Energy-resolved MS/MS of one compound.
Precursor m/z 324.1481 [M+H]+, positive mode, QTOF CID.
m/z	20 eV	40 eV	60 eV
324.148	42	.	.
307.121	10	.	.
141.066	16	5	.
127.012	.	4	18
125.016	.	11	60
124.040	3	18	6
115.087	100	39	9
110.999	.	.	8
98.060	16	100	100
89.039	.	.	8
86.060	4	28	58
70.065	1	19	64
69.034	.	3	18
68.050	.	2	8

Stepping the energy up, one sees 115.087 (C5H11N2O+) lose its lead to 98.060 (C5H8NO+).
Q: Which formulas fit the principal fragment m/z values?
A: 141.066 C6H9N2O2+; 125.016 C7H6Cl+; 124.040 C6H6NO2+; 115.087 C5H11N2O+; 98.060 C5H8NO+; 86.060 C4H8NO+; 70.065 C4H8N+; 69.034 C4H5O+
Q: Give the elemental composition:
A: C16H22ClN3O2
Q: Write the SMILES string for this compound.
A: CC(C)(CNC(=O)N1CCC(C(N)=O)C1)c1ccccc1Cl
Q: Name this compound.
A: N1-[2-(2-chlorophenyl)-2-methylpropyl]pyrrolidine-1,3-dicarboxamide
